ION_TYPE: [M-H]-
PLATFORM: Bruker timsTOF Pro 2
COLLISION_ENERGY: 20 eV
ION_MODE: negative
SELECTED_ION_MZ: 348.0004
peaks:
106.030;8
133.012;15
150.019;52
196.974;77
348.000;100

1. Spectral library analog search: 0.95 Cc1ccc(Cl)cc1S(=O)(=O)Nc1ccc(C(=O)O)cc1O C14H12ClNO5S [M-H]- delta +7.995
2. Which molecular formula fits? C15H11NO5S2
3. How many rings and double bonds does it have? 11
4. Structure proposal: O=C(O)c1ccc(NS(=O)(=O)c2csc3ccccc23)c(O)c1
5. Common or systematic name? 4-(1-benzothiophene-3-sulfonamido)-3-hydroxybenzoic acid
